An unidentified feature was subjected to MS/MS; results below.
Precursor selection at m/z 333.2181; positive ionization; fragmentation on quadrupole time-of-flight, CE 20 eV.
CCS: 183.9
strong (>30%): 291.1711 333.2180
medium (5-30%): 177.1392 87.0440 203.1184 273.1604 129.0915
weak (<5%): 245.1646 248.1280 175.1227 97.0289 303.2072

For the [M+H]+ case the neutral comes to 333.2181 - 1.0073 = 332.2108 Da.
We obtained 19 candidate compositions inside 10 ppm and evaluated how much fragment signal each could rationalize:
C12H28N8OS +0.4 ppm, 67%
C19H28N2O3 +2.5 ppm, 96%
C17H30F2N2S +3.2 ppm, 69%
C9H26F2N8O3 +3.7 ppm, 85%
The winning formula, C19H28N2O3, shows a +2.5 ppm deviation and RDBE 7.
Major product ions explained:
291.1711 C16H23N2O3+, loss of propene (C3H6)
273.1604 C16H21N2O2+, loss of C3H8O
203.1184 C12H15N2O+, loss of C7H14O2
177.1392 C11H17N2+, loss of C8H12O3
129.0915 C7H13O2+, loss of C12H16N2O
87.0440 C4H7O2+, loss of C15H22N2O
The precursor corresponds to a C19H28N2O3 species with structure Cc1cccc(N2CCN(C(=O)C3(OC(C)C)CCOC3)CC2)c1.
